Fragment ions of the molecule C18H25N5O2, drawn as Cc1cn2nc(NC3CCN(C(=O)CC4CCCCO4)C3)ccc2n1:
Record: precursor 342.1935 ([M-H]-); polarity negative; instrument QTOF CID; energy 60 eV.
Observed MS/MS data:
|MZ|int|
|:---|:---|
|131.0508|5|
|132.0575|100|
|133.0746|3|
|134.0748|4|
|147.0682|25|
|159.0699|2|
|216.1248|8|
